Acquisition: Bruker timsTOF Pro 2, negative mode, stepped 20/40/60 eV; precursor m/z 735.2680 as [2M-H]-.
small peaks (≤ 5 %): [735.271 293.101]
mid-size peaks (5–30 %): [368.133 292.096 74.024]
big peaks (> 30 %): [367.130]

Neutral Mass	368.1372
Formula	C20H20N2O5
Fragments	367.130 C20H19N2O5-, 292.096 C18H14NO3-, 74.024 C2H4NO2-
Smiles	O=C(O)CNC(=O)Cc1ccc(NC(=O)C2OCCc3ccccc32)cc1
Name	2-{2-[4-(3,4-dihydro-1H-2-benzopyran-1-amido)phenyl]acetamido}acetic acid
